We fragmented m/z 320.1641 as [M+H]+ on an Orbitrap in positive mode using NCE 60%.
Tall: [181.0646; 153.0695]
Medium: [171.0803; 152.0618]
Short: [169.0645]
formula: C21H21NO2
smiles: O=C(c1ccc(-c2ccccc2)cc1)N1CC2CC3CC2C1C3O
